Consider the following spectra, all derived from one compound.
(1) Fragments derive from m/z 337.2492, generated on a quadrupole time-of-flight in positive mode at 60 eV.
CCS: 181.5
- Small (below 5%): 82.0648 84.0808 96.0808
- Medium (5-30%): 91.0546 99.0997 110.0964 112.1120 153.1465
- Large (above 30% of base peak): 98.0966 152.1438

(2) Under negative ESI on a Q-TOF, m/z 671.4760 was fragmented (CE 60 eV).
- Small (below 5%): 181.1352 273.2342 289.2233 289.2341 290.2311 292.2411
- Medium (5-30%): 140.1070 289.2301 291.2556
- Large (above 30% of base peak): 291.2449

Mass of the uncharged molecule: 336.2419 from 337.2492 as [M+H]+, 336.2416 from 671.4760 as [2M-H]-.
Which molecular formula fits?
C19H32N2O3
Main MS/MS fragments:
from the [2M-H]- precursor, 291.2449 C18H31N2O-, 289.2301 C18H29N2O-, 273.2342 C18H29N2-, 181.1352 C10H17N2O-, 140.1070 C8H14NO-
SMILES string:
O=C(O)C1(C(=O)NCC2CCN(CC3CC3)CC2)CCCCCC1
Library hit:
1-({[1-(cyclopropylmethyl)piperidin-4-yl]methyl}carbamoyl)cycloheptane-1-carboxylic acid
